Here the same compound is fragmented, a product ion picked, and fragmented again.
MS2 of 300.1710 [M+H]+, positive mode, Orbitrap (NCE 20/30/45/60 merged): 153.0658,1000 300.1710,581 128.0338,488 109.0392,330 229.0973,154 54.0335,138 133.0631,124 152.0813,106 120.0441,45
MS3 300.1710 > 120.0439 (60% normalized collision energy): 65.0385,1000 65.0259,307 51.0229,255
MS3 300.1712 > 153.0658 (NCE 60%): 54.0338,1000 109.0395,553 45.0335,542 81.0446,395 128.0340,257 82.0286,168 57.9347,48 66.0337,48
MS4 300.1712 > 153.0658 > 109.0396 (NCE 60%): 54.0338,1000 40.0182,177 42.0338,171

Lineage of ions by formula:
C17H22N3O2+ -(C10H16N2O)-> C7H6NO+
C17H22N3O2+ -(C10H13N)-> C7H9N2O2+ -(C2H4O)-> C5H5N2O+
Question: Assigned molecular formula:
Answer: C17H21N3O2
Question: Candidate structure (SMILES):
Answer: C1CN(C(=O)c2coc(C)n2)C(CC)CN1c1ccccc1
